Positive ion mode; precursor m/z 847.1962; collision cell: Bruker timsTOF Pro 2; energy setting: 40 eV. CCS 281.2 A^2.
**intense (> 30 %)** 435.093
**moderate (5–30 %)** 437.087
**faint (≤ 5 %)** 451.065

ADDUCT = [2M+Na]+
NEUTRAL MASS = 412.1028
FORMULA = C20H20N4O2S2
